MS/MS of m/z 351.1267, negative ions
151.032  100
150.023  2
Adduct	[M-H]-
Formula	C19H17FN4O2
Fragments	151.032 C7H4FN2O-
Groups	lactam; benzene ring; pyridine; aryl fluoride
Smiles	N(c1nc2cc(F)ccc2o1)C1CC(=O)N(C2CC2)C1c1cccnc1
Instrument	Bruker timsTOF Pro 2
Collision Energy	40 eV
Ccs	182.2
